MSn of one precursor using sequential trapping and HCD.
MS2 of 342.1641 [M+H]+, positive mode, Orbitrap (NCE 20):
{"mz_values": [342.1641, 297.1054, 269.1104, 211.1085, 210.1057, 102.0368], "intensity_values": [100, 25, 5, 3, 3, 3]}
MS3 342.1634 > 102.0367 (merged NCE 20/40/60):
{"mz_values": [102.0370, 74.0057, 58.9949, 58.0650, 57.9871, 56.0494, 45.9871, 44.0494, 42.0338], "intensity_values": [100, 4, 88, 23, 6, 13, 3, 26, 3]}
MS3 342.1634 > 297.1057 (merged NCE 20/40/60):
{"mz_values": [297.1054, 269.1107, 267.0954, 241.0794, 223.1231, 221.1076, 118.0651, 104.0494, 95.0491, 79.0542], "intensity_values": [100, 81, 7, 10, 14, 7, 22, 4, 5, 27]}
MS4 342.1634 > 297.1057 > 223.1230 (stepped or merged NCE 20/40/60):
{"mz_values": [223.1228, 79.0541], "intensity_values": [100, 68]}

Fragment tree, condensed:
C19H24N3OS+ -(C15H16N2O)-> C4H8NS+
C19H24N3OS+ -(C2H7N)-> C17H17N2OS+ -(C2H2OS)-> C15H15N2+
What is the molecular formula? C19H23N3OS
Identify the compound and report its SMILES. Cc1cccc(-c2nc3c(c(SCC(=O)N(C)C)n2)CCCC3)c1
